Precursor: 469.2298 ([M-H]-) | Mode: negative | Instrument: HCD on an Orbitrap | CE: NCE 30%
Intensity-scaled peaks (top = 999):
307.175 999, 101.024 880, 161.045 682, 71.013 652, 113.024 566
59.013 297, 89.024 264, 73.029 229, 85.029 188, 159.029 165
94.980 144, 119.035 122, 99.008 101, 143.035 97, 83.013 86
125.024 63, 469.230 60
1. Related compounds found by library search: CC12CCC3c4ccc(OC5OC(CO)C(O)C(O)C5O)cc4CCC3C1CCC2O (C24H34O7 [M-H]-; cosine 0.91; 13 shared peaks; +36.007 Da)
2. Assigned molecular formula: C20H38O12
3. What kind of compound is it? Fatty Acyls / Fatty acyl glycosides
4. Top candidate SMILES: CC(C)CCC(O)CCOC1OC(CO)C(O)C(O)C1OC1OC(CO)C(O)C(O)C1O
